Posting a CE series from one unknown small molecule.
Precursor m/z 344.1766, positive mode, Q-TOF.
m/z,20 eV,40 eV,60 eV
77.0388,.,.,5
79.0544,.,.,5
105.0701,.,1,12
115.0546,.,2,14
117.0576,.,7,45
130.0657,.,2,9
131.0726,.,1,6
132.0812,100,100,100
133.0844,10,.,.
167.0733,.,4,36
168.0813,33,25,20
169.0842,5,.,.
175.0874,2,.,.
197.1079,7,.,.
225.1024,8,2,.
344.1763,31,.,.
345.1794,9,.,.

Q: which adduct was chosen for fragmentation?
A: [M+H]+
Q: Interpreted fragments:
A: 168.0813 C12H10N+; 167.0733 C12H9N+; 132.0812 C9H10N+; 117.0576 C8H7N+; 115.0546 C9H7+; 105.0701 C8H9+
Q: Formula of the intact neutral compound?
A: C22H21N3O
Q: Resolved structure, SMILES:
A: O=C(CN1CCc2ccccc21)NC(c1ccccc1)c1ccccn1
